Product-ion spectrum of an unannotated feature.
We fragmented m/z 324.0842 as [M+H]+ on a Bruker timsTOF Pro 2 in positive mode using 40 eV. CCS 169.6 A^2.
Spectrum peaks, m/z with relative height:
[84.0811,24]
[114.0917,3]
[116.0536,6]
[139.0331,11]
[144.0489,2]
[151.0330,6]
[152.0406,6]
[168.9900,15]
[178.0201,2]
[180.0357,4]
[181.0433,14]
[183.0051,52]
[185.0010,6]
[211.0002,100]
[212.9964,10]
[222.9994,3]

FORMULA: C14H17N3O2S2
SMILES: Cc1csc2nc(CSC3CCCCNC3=O)cc(=O)n12
